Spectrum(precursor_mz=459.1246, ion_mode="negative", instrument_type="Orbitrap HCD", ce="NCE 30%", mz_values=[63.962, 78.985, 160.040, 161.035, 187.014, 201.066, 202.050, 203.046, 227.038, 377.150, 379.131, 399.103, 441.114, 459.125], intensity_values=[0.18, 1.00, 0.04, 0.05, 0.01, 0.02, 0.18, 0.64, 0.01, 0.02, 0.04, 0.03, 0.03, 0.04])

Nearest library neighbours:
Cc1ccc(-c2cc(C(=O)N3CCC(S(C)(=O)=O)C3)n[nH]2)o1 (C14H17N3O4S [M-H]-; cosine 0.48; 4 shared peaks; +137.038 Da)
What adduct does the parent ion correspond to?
[M-H]-
Elemental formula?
C22H24N2O7S
Q: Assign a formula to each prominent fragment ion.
379.131 C21H19N2O5-
Chemical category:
Isoindolines
Candidate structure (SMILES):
CCOc1cc(C(CS(C)(=O)=O)N2C(=O)c3cccc(NC(C)=O)c3C2=O)ccc1OC
Name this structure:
Apremilast
